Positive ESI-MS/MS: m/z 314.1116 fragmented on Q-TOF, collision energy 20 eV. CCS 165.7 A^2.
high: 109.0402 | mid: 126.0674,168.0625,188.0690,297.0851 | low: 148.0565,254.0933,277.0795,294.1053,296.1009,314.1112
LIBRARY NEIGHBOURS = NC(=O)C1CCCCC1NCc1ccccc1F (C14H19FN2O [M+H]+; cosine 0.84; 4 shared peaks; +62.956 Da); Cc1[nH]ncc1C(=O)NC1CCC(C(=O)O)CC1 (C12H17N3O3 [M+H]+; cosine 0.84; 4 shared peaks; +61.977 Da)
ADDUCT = [M+H]+
FORMULA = C14H14F3N3O2
FRAGMENTS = 297.0851 C14H12F3N2O2+, 296.1009 C14H13F3N3O+, 254.0933 C14H12N3O2+, 188.0690 C9H9F3N+, 168.0625 C9H8F2N+
RDBE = 8
SMILES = Cn1cc(C(=O)NC(CO)c2ccccc2C(F)(F)F)cn1
NAME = N-{2-hydroxy-1-[2-(trifluoromethyl)phenyl]ethyl}-1-methyl-1H-pyrazole-4-carboxamide
